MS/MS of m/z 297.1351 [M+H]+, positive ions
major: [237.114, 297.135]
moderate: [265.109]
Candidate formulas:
C9H16N10S (-0.6 ppm), C16H16N4O2 (+1.7 ppm), C15H21ClN2O2 (-4.5 ppm), C11H22FN2O4P (-7.8 ppm); 29 CHNOPSFCl formulas within 10 ppm
Proposed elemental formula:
C16H16N4O2
Neutral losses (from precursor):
CH4O (methanol) to 265.109
What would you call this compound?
(2R)-2-methoxy-N-{3-methyl-1H-pyrazolo[3,4-b]pyridin-5-yl}-2-phenylacetamide
In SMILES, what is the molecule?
COC(C(=O)Nc1cnc2[nH]nc(C)c2c1)c1ccccc1
MS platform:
Bruker timsTOF Pro 2
Energy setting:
20 eV
CCS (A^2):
177.5
